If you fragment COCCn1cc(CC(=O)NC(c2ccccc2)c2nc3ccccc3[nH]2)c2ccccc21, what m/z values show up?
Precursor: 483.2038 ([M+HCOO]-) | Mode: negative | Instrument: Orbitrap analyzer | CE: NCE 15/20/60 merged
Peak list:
mz,intensity,formula
117.045,13,C7H5N2-
206.084,15,
222.103,100,C14H12N3-
437.198,38,C27H25N4O2-
